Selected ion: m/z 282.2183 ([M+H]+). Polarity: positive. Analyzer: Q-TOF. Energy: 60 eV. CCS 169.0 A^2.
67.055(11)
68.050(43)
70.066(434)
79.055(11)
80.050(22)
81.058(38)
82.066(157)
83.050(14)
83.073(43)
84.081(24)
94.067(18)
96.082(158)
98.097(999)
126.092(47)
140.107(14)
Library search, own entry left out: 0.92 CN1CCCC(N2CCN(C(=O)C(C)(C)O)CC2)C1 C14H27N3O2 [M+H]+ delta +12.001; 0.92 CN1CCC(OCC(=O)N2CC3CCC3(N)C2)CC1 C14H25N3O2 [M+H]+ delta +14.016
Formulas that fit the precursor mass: C8H27N9S (0.0 ppm), C15H27N3O2 (+2.5 ppm), C8H24FN9O (+8.0 ppm); 5 CHNOPSFCl formulas within 10 ppm
Which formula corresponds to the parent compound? C15H27N3O2
Which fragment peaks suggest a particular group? 84.081 = tetrahydropyridinium (piperidine type)
Any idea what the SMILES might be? CNC(=O)CC1CCN(C(=O)C2CCCN(C)C2)CC1
